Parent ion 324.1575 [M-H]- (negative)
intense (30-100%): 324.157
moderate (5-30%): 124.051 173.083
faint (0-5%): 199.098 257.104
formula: C16H19N7O
fragments: 199.098 C11H11N4-, 173.083 C9H9N4-, 124.051 C5H6N3O-
groups: methoxy, piperazine, pyrimidine
smiles: COc1cc(N2CCN(c3ncnc4cc(C)[nH]c34)CC2)ncn1
instrument: Orbitrap ID-X
collision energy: NCE 20%
